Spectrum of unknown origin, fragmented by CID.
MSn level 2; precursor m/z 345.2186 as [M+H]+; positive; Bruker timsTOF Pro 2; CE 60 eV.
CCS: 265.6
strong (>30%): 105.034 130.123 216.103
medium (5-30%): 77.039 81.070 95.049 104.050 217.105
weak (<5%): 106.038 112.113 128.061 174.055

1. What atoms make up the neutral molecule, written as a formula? C20H28N2O3
2. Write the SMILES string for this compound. CN(CC1CCCCO1)C(=O)C1CCCCN1C(=O)c1ccccc1
3. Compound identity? 1-benzoyl-N-methyl-N-[(oxan-2-yl)methyl]piperidine-2-carboxamide
